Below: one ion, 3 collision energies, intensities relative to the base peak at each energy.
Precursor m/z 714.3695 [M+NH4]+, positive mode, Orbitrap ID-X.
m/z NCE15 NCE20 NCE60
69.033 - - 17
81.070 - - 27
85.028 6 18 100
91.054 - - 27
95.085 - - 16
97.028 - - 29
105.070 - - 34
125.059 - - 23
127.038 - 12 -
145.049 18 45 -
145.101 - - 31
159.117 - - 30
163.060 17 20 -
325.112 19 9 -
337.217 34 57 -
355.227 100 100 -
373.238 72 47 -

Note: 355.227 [C23H31O3+] is the top peak at low CE, replaced by 85.028 [C4H5O2+] once the energy is high.
For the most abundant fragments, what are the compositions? 373.238 C23H33O4+; 355.227 C23H31O3+; 337.217 C23H29O2+; 325.112 C12H21O10+; 163.060 C6H11O5+; 159.117 C12H15+; 145.101 C11H13+; 145.049 C6H9O4+. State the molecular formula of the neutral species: C35H52O14. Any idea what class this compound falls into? Lipids and lipid-like molecules > Steroids and steroid derivatives > Steroidal glycosides. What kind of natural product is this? Terpenoids > Steroids > Cardenolides. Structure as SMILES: C12(C)CCC(OC3OC(CO)C(O)C(O)C3OC3OC(CO)C(O)C(O)C3O)CC1=CCC1C2CCC2(C)C(C3=CC(=O)OC3)CCC12O. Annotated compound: Xysmalorin.
